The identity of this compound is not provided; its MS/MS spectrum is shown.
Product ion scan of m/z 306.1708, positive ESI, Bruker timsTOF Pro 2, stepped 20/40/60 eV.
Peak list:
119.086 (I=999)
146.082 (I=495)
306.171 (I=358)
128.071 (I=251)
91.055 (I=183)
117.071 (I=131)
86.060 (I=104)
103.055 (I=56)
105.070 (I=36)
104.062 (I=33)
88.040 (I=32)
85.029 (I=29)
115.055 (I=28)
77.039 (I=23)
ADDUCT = [M+H]+
FORMULA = C17H23NO4
NAME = 2-{4-[3-(2-methylphenyl)butanoyl]morpholin-2-yl}acetic acid
SMILES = Cc1ccccc1C(C)CC(=O)N1CCOC(CC(=O)O)C1
